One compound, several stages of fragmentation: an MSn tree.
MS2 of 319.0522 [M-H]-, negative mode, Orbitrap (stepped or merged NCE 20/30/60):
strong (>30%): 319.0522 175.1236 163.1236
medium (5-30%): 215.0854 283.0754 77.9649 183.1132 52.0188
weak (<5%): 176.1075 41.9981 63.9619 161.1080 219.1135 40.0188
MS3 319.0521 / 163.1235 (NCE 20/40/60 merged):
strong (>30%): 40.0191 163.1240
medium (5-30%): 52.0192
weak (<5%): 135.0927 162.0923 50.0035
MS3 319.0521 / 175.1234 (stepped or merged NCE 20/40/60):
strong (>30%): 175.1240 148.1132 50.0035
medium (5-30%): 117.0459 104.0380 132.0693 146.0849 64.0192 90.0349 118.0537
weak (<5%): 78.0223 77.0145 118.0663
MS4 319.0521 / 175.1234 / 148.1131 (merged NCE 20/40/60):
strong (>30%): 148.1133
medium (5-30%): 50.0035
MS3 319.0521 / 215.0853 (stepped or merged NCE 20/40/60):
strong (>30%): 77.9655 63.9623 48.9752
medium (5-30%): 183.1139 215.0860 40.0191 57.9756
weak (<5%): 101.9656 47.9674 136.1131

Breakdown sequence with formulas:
C12H16ClN2O4S-, minus C3HClO2 gives C9H15N2O2S-
Q: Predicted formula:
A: C12H17ClN2O4S
Q: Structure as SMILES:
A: O=S(N)(=O)c1cc(C(=O)N2CCCC(CC)C2)c(Cl)o1
